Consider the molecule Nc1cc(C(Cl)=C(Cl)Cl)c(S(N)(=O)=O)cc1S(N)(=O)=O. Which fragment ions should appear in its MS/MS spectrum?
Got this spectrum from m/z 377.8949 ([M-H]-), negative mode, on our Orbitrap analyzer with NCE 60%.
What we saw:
146.036:36
142.041:79
135.002:49
115.030:100
106.996:36
79.981:40
74.003:38
57.975:36
